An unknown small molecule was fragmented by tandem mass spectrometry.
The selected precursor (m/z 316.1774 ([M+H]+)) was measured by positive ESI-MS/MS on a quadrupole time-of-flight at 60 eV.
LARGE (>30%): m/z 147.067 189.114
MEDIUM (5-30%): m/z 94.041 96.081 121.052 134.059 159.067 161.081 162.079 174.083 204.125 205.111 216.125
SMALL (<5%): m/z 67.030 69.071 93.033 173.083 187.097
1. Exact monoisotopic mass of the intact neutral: 315.1695
2. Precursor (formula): C16H22N5O2+
3. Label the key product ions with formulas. 216.125 C11H14N5+, 204.125 C10H14N5+, 189.114 C10H13N4+, 162.079 C7H8N5+, 94.041 C4H4N3+
4. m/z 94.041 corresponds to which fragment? C4H4N3+
5. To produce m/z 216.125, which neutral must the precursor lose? C5H8O2
6. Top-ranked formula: C16H21N5O2
7. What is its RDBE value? 9
8. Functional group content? aniline nitrogen, pyrimidine
9. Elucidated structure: Nc1nc(C2CCCC2)ncc1-c1noc(COCC2CC2)n1
